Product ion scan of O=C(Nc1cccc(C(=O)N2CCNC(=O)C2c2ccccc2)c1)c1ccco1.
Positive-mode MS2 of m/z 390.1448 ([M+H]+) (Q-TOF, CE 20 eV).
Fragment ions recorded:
m/e;intensity
214.051;0.719
257.093;0.746
319.108;0.191
344.140;0.022
347.104;0.080
362.150;1.000
372.135;0.050
390.145;0.778
